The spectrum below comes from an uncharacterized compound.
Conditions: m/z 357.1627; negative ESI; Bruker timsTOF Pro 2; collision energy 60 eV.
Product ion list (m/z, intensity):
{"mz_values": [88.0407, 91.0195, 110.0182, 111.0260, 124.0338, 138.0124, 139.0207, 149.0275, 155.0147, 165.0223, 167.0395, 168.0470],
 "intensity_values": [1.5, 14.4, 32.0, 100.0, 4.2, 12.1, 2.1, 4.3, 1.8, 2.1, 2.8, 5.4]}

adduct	[M-H]-
formula	C20H23FN2O3
smiles	CN(CC1(O)CCN(Cc2ccccc2)C1)C(=O)c1cc(F)ccc1O
